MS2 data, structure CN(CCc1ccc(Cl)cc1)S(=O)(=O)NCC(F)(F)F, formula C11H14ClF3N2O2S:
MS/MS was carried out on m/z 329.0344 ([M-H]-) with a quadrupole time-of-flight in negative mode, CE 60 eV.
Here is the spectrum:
MZ: 63.961 | I: 188
MZ: 64.969 | I: 183
MZ: 68.995 | I: 144
MZ: 92.988 | I: 76
MZ: 93.996 | I: 1000
MZ: 122.979 | I: 35
MZ: 142.986 | I: 24
MZ: 143.993 | I: 265
CCS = 177.7
